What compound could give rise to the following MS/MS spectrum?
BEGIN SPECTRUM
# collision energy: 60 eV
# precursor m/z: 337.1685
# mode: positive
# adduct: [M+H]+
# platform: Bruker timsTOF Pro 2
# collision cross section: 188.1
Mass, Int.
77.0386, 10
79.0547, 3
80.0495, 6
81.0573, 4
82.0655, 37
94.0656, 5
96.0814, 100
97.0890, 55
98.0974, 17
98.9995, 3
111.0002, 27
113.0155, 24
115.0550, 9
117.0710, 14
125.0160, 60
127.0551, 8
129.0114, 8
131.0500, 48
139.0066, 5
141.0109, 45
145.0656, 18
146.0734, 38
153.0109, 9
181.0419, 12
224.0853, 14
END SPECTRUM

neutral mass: 336.1605
precursor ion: C18H26ClN2O2+
fragments: 141.0109 C7H6ClO+, 131.0500 C9H7O+, 125.0160 C7H6Cl+, 113.0155 C6H6Cl+, 111.0002 C6H4Cl+, 97.0890 C6H11N+, 96.0814 C6H10N+, 82.0655 C5H8N+
diagnostic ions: 125.0160 = chlorobenzyl
formula: C18H25ClN2O2
rdbe: 7
groups: amide; tertiary amine; benzene ring; piperidine; aryl chloride
smiles: O=C(CN1CCC(Oc2ccccc2Cl)CC1)NCC1CCC1
